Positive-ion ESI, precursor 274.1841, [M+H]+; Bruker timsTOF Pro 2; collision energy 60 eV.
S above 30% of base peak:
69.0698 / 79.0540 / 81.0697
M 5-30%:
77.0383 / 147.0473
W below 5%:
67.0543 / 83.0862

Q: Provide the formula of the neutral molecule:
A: C14H27NO2S
Q: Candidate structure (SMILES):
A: CCC1CCCCC1NCC1CCS(=O)(=O)CC1
